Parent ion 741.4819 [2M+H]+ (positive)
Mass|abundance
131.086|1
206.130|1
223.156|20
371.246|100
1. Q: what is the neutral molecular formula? C21H30N4O2
2. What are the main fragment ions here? 371.246 C21H31N4O2+; 223.156 C11H19N4O+
3. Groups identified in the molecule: alcohol, urea, benzene ring, imidazole
4. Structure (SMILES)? CC(C)c1nc2c(n1C)CCN(C(=O)NC(CCCO)c1ccccc1)C2
5. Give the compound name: N-(4-hydroxy-1-phenylbutyl)-1-methyl-2-(propan-2-yl)-1H,4H,5H,6H,7H-imidazo[4,5-c]pyridine-5-carboxamide
6. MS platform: Bruker timsTOF Pro 2
7. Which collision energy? 40 eV
8. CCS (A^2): 266.4
